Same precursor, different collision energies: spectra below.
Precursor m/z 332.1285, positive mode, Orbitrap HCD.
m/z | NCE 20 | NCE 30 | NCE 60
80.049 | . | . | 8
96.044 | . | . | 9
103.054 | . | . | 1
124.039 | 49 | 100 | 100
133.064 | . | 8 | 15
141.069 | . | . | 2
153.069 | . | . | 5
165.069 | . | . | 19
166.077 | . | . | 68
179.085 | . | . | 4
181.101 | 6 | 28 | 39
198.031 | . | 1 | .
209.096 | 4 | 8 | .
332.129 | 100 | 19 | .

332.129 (C21H18NO3+) rules the low-energy spectrum, and 124.039 (C6H6NO2+) rules the high-energy one.
- Name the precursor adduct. [M+H]+
- Main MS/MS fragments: 181.101 C14H13+; 166.077 C13H10+; 165.069 C13H9+; 133.064 C9H9O+; 124.039 C6H6NO2+
- Suggest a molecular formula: C21H17NO3
- Structure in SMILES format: Cc1ccc(C(=O)C(OC(=O)c2ccncc2)c2ccccc2)cc1
